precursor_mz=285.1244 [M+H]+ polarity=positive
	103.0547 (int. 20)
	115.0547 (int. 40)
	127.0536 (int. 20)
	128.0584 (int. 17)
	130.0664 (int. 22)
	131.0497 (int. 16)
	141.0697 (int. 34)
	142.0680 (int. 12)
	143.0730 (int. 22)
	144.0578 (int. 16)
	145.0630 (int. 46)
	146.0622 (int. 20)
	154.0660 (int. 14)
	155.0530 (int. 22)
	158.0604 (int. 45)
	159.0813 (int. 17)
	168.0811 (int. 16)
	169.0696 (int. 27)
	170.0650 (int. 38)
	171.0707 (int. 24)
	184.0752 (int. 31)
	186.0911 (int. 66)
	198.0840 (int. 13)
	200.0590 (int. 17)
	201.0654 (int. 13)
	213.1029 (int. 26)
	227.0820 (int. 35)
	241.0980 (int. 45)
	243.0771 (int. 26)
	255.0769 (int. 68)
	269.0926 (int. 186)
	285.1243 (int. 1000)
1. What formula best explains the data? C16H16N2O3
2. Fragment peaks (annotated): 269.0926 C15H13N2O3+; 255.0769 C14H11N2O3+; 241.0980 C14H13N2O2+
3. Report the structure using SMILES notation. COc1c[nH]c(C=Cc2ccc3c(c2)CC(C)O3)nc1=O
4. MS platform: Bruker timsTOF Pro 2
5. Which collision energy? 20/40/60 eV combined
6. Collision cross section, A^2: 173.3
